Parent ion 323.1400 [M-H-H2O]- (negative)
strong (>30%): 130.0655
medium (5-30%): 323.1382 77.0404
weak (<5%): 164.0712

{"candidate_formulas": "C19H22N2O4 (-0.3 ppm), C13H31N2O2PS2 (+4.0 ppm), C17H27FN2S2 (-6.2 ppm), C19H23ClN4 (-9.6 ppm); 57 CHNOPSFCl formulas within 10 ppm", "formula": "C19H22N2O4", "fragments": "164.0712 C9H10NO2-, 130.0655 C9H8N-, 77.0404 C6H5-", "smiles": "COc1ccc(CNC(=O)NC2c3ccccc3CC2O)cc1OC", "instrument": "Bruker timsTOF Pro 2", "collision_energy": "stepped 20/40/60 eV", "ccs": "182.8"}
